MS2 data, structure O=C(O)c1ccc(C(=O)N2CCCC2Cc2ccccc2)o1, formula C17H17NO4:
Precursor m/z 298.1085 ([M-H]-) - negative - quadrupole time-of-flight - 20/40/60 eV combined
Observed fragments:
-----
110.023 / 29% [C5H4NO2-]
226.124 / 4% [C15H16NO-]
254.118 / 100% [C16H16NO2-]
-----
